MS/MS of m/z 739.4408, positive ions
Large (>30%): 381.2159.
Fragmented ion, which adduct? [2M+Na]+
Mass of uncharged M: 358.2256
Based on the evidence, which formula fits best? C21H30N2O3
Annotate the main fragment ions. 381.2159 C21H30N2NaO3+
MS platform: Bruker timsTOF Pro 2
CE: 20 eV
Collision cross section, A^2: 270.5
